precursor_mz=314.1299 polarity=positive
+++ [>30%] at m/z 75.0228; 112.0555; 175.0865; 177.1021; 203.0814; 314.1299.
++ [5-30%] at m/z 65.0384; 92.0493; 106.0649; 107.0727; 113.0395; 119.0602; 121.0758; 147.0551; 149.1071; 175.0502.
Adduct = [M+H]+
Candidate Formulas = C17H16FN3O2 (-0.1 ppm), C9H17F6N3O2 (+0.4 ppm), C10H16FN9S (-2.3 ppm), C11H22Cl2FN5 (-3.2 ppm); 19 CHNOPSFCl formulas within 5 ppm
Formula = C17H16FN3O2
Smiles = CCN1C(=O)Cc2cc(NC(=O)Nc3ccc(F)cc3)ccc21
Instrument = Orbitrap ID-X, MSn scans merged into one pseudo-MS2
Collision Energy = stepped or merged NCE 20/30/40/60
